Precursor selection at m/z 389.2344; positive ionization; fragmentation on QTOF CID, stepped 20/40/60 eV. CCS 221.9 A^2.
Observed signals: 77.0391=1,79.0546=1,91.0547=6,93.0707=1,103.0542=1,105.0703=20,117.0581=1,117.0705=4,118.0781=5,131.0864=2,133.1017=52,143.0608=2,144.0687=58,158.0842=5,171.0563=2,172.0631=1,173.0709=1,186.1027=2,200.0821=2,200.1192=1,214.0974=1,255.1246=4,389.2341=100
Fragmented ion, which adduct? [M+H]+. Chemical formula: C24H28N4O. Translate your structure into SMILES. c1cc(C(C)C)ccc1CN1CCN(C(=O)c2ccc(-n3ccnc3)cc2)CC1.
